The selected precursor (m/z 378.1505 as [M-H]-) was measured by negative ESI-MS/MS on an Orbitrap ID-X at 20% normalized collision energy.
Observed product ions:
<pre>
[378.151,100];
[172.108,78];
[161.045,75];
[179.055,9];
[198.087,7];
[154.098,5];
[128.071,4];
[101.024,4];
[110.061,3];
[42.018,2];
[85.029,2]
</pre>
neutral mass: 379.1591
fragments: 179.055 C6H11O6-, 172.108 C7H14N3O2-, 161.045 C6H9O5-
formula: C14H25N3O9
groups: carboxylic acid, alcohol, primary amine
smiles: O=C(O)C(N)=NC1CC(N)C(OC2C(O)C(O)C(O)C(O)C2O)OC1C
name: Kasuminl
